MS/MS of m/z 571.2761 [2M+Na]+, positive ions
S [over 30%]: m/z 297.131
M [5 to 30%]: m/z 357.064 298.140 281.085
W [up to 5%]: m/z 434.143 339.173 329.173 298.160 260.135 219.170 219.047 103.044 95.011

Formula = C14H18N4O2
Smiles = n1n[nH]c2ccc(NC(=O)CC3(O)CCCCC3)cc12
Name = N-(1H-1,2,3-benzotriazol-5-yl)-2-(1-hydroxycyclohexyl)acetamide
Instrument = Bruker timsTOF Pro 2
Collision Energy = stepped 20/40/60 eV
Ccs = 236.5
